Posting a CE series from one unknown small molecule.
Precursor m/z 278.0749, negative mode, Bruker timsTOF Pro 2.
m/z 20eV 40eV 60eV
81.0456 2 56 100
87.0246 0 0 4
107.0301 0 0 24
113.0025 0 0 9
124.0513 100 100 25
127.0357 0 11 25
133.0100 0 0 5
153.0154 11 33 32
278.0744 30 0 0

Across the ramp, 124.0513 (C5H6N3O-) is the base peak at the low end and 81.0456 (C4H5N2-) at the high end.
Precursor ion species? [M-H]-. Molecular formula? C13H11F2N3O2. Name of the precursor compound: 2-(3,4-difluorophenyl)-N-(6-methyl-2-oxo-1,2-dihydropyrimidin-4-yl)acetamide. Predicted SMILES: Cc1cc(NC(=O)Cc2ccc(F)c(F)c2)nc(=O)[nH]1.
